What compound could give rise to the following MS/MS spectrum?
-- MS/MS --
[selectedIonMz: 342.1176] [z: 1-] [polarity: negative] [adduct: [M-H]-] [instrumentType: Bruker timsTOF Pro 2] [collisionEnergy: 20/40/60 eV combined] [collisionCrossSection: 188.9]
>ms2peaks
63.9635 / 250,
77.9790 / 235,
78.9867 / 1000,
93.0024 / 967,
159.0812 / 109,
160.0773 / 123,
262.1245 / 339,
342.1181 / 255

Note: [M-H]- assumed; M = 342.1176 + 1.0073 = 343.1249 Da.
Formula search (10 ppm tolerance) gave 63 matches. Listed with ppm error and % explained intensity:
C16H22FNO4S -1.4 ppm, 100%
C19H21NO3S +1.9 ppm, 100%
C9H19F2N7O3S +3.1 ppm, 100%
Coverage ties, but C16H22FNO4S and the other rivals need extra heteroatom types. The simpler C19H21NO3S is right (+1.9 ppm; RDBE 10).
Main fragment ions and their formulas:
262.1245 C18H16NO-, loss of CH4O2S
160.0773 C10H10NO-, loss of C9H10O2S
159.0812 C11H11O-, loss of C8H9NO2S
93.0024 C2H5O2S-, loss of C17H15NO
78.9867 CH3O2S-, loss of C18H17NO
77.9790 CH2O2S-, loss of C18H18NO
63.9635 O2S-, loss of C19H20NO
The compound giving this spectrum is N-(2-methanesulfonyl-1-phenylethyl)-2,3-dihydro-1H-indene-5-carboxamide, C19H21NO3S, SMILES CS(=O)(=O)CC(NC(=O)c1ccc2c(c1)CCC2)c1ccccc1.
